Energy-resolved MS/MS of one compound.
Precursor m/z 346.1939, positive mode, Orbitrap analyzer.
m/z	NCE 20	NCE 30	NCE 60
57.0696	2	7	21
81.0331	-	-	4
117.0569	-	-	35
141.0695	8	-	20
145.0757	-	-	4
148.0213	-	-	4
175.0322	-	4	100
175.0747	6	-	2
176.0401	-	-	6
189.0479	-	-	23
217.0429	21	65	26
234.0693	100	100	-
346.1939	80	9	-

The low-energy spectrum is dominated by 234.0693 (C11H12N3OS+), the high-energy spectrum by 175.0322 (C9H7N2S+).
1. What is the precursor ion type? [M+H]+
2. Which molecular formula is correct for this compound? C19H27N3OS
3. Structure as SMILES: CC(C)(C)CC(C)(C)NC(=O)CSc1ncc(-c2ccccc2)[nH]1
